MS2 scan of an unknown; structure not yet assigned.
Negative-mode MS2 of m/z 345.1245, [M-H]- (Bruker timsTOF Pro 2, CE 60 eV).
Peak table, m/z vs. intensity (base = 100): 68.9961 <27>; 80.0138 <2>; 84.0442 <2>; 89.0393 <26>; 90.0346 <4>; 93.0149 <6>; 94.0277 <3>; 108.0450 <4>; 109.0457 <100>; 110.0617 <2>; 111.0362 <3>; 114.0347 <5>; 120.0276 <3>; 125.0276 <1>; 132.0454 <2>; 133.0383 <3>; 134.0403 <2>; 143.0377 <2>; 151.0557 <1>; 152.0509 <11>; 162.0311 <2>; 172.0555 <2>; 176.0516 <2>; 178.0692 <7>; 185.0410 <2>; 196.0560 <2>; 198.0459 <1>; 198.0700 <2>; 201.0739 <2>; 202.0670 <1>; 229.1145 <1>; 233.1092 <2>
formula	C16H18F4N2O2
smiles	CC(=O)N1CC(NC(=O)c2cc(F)ccc2C)CCC1C(F)(F)F
